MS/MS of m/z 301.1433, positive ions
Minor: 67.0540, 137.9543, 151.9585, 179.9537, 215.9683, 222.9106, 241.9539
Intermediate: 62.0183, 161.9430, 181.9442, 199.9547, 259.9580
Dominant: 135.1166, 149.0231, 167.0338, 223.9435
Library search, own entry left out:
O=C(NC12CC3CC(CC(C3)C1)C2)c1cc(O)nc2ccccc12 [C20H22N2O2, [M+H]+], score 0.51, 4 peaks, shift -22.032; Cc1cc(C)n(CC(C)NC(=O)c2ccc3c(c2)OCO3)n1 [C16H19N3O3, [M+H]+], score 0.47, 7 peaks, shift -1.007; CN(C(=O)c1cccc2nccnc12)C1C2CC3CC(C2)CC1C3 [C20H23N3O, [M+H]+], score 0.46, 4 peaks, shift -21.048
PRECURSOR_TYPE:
[M+H]+
Elemental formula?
C18H20O4
Ion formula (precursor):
C18H21O4+
Compute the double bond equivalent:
9
Predicted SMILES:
O=C(O)c1ccccc1C(=O)OC1CC2CC1C1CCCC21
Instrument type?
Orbitrap ID-X
CE:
NCE 15/20 merged
